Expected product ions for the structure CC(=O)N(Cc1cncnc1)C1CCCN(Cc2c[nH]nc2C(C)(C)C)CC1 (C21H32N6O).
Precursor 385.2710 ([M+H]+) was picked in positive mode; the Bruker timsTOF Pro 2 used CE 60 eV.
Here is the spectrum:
122.0842 | 100% C7H10N2+; 137.1076 | 60% C8H13N2+; 95.0606 | 30% C5H7N2+; 98.0969 | 20% C6H12N+; 83.0599 | 8% C4H7N2+; 121.0766 | 7% C7H9N2+; 109.0763 | 4% C6H9N2+; 81.0448 | 2% C4H5N2+
